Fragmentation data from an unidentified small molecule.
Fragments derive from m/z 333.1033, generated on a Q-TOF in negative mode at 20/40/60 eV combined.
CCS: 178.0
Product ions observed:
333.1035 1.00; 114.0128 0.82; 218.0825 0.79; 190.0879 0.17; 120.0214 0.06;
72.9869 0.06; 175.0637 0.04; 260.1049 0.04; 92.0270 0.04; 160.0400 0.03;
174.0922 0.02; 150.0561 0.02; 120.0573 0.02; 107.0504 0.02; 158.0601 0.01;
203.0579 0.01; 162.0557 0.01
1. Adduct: [M-H]-
2. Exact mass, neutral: 334.1100
3. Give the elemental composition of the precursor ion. C15H17N4O3S-
4. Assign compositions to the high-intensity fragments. 218.0825 C12H12NO3-; 190.0879 C11H12NO2-; 114.0128 C3H4N3S-
5. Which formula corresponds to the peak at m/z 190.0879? C11H12NO2-
6. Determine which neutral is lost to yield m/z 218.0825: C3H5N3S
7. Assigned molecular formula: C15H18N4O3S
8. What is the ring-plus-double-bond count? 9
9. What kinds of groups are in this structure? amide, methoxy, benzene ring
10. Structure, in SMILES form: COc1ccc(C(=O)NCCCC(=O)Nc2nnc(C)s2)cc1
